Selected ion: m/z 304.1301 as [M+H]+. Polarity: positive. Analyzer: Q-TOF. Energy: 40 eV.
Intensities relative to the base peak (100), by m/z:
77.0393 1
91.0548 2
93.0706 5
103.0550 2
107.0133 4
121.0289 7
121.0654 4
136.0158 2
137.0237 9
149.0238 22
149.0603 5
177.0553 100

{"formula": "C15H17N3O4", "smiles": "Cc1nc(CN(C)C(=O)c2ccc3c(c2)OCCCO3)no1"}
